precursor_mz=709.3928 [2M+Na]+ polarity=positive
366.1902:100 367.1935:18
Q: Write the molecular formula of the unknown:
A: C18H25N5O2
Q: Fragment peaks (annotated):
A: 366.1902 C18H25N5NaO2+
Q: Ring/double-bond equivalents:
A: 9
Q: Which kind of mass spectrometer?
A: Bruker timsTOF Pro 2
Q: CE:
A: 20 eV
Q: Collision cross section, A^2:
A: 266.9
